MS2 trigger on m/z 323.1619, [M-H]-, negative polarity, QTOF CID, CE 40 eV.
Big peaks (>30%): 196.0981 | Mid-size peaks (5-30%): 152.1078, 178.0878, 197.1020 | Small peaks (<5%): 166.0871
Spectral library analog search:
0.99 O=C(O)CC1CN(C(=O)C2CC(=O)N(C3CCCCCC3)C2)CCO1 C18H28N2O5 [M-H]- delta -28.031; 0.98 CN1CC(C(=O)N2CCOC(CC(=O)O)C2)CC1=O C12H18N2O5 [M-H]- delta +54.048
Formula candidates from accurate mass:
C16H24N2O5 (+2.0 ppm), C14H21FN6O2 (-5.6 ppm), C16H27ClF2O2 (+7.4 ppm), C20H24N2S (+9.7 ppm); 33 CHNOPSFCl formulas within 10 ppm
Suggest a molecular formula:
C16H24N2O5
Peak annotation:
196.0981 C10H14NO3-; 178.0878 C10H12NO2-; 152.1078 C9H14NO-
Ring/double-bond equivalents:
6
Report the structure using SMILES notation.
O=C(O)CC1CN(C(=O)C2CC(=O)N(C3CCCC3)C2)CCO1
